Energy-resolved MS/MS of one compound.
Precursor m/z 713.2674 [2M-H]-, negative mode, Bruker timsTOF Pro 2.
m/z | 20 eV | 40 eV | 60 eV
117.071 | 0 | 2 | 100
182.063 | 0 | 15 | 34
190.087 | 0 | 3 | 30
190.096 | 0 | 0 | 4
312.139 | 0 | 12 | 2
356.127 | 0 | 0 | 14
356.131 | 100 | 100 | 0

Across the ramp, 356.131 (C20H19FNO4-) is the base peak at the low end and 117.071 (C9H9-) at the high end.
formula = C20H20FNO4
smiles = COC(C(=O)N1CC(C(=O)O)C(c2ccccc2)C1)c1ccc(F)cc1
